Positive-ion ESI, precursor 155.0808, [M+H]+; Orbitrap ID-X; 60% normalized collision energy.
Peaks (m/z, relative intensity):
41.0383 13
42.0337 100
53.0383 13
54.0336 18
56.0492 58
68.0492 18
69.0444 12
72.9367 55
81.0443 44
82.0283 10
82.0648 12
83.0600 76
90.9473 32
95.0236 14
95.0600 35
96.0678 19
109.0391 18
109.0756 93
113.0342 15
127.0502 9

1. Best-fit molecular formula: C7H10N2O2
2. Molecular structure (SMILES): CC(C)n1ccnc1C(=O)O
